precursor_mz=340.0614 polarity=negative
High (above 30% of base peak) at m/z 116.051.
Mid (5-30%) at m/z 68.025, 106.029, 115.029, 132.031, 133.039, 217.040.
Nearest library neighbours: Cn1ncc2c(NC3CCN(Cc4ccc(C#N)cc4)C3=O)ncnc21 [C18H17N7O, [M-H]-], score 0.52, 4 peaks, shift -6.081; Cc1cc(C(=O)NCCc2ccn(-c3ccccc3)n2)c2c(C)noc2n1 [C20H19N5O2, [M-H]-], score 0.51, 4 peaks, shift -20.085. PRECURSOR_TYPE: [M-H]-. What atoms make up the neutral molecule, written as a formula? C16H12ClN5O2. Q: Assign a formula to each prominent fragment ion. 217.040 C14H5N2O-, 115.029 C7H3N2-, 68.025 C2H2N3-. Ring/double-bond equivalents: 13. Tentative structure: NC(=O)c1cc(NC(=O)c2cccc(-n3ccnn3)c2)ccc1Cl. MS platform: Bruker timsTOF Pro 2. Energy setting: 60 eV. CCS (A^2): 183.1.
